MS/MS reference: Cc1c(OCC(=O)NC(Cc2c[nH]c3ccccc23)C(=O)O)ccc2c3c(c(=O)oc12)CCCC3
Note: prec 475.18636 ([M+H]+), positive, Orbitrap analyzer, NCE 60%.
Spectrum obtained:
MZ | RelativeIntensity (%)
130.06511 | 100
144.08077 | 57
146.05998 | 31
158.08381 | 43
170.06009 | 40
171.09176 | 22
215.10673 | 27
231.10160 | 23
